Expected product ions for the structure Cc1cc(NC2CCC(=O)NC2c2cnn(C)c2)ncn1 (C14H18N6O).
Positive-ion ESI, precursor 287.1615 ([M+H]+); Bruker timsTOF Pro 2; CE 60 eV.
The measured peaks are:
83.0610 (rel. 421) / 92.0504 (rel. 217) / 95.0612 (rel. 864) / 107.0616 (rel. 330) / 109.0771 (rel. 213) / 110.0720 (rel. 999) / 118.0531 (rel. 260) / 119.0612 (rel. 566) / 120.0596 (rel. 375) / 121.0765 (rel. 266) / 133.0769 (rel. 251) / 146.0718 (rel. 221)
CCS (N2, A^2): 169.6
